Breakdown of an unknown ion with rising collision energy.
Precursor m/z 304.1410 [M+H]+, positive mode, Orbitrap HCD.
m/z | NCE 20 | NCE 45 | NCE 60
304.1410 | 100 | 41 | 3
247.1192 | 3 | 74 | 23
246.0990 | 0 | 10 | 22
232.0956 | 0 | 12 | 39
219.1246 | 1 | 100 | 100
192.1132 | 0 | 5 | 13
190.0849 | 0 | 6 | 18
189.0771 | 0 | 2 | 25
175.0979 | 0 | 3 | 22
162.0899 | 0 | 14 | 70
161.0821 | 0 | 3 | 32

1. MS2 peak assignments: 246.0990 C11H12N5O2+
2. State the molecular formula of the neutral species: C14H17N5O3
3. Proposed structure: n1(CC(C)=O)c(C)c(C)n2c3c(=O)n(C)c(=O)n(C)c3nc12
